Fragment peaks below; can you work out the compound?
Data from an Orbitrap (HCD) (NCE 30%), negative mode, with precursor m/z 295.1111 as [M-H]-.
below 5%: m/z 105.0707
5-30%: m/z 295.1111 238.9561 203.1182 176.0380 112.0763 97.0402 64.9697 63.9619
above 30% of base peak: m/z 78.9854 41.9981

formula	C14H20N2O3S
name	4-{[(3-methylphenyl)methyl]amino}-1,1-dioxo-1lambda6-thiane-4-carboxamide
smiles	Cc1cccc(CNC2(C(N)=O)CCS(=O)(=O)CC2)c1
